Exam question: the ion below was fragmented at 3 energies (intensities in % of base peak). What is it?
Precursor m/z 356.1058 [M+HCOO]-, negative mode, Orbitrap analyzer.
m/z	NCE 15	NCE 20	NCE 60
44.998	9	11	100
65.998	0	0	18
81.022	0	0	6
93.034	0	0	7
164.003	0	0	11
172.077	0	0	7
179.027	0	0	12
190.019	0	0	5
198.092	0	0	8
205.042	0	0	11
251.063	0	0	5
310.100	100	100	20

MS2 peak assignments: 310.100 C19H17ClNO-, 205.042 C12H10ClO-, 179.027 C10H8ClO-, 164.003 C9H5ClO-, 65.998 C3NO-
What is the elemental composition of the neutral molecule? C19H18ClNO
Give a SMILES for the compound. O=C1C=C(NCc2ccccc2)CC(c2ccc(Cl)cc2)C1
